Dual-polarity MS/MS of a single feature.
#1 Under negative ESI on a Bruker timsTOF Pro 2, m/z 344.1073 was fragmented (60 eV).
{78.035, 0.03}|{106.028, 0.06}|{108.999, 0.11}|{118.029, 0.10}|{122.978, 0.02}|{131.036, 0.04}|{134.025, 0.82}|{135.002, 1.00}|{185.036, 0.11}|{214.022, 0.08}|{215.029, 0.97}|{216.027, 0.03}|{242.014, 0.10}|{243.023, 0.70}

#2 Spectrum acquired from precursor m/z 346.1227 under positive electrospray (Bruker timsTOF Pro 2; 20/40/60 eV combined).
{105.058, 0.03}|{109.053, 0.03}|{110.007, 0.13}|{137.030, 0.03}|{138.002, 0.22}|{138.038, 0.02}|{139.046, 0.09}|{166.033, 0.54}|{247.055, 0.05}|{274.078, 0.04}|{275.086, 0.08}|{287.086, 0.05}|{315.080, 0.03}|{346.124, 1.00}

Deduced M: 345.1146 from 344.1073 as [M-H]-; 345.1154 from 346.1227 as [M+H]+.
{"formula": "C17H19N3O3S", "fragments": "from the [M+H]+ precursor, 275.086 C14H15N2O2S+, 166.033 C8H8NOS+, 139.046 C7H9NS+, 138.002 C6H4NOS+, 110.007 C5H4NS+", "smiles": "c1cc(SCC)ncc1C(=O)Nc1ccc(OCC(=O)NC)cc1"}
